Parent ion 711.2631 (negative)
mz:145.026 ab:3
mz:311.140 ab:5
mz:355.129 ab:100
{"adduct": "[2M-H]-", "formula": "C17H19F3N2O3", "instrument": "Bruker timsTOF Pro 2", "collision_energy": "20/40/60 eV combined", "ccs": "260.1"}
